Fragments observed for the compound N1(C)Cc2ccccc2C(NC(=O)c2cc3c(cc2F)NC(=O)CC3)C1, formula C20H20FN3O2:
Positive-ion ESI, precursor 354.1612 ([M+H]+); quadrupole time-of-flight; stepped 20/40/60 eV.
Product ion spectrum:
- 146.0969|100
- 144.0812|98
- 354.1620|46
- 105.0702|12
- 131.0730|10
- 130.0657|9
- 192.0461|9
- 103.0545|6
- 128.0516|2
- 117.0702|2
- 77.0390|2
CCS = 187.0
